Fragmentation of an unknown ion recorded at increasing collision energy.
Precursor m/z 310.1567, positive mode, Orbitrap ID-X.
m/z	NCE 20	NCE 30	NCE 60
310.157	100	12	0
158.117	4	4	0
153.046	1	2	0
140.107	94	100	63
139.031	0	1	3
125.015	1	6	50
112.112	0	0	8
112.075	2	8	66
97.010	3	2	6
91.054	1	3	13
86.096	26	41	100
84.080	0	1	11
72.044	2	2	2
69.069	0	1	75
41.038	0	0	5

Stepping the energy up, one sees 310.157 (C17H25ClNO2+) lose its lead to 86.096 (C5H12N+).
Adduct	[M+H]+
Fragments	140.107 C8H14NO+, 125.015 C7H6Cl+, 112.075 C6H10NO+, 91.054 C7H7+, 86.096 C5H12N+, 84.080 C5H10N+, 69.069 C5H9+
Formula	C17H24ClNO2
Smiles	O=C(CCOCCCc1ccc(Cl)cc1)N1CCCCC1
